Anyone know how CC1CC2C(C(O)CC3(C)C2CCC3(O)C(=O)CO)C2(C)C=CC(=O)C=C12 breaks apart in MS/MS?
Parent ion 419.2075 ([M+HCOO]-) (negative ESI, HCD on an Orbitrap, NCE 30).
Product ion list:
'44.9976': 14; '294.1247': 3 "C19H18O3-"; '309.1481': 7 "C20H21O3-"; '313.1803': 3 "C20H25O3-"; '327.1592': 7 "C20H23O4-"; '341.1772': 2; '343.1901': 100 "C21H27O4-"; '355.1897': 3 "C22H27O4-"
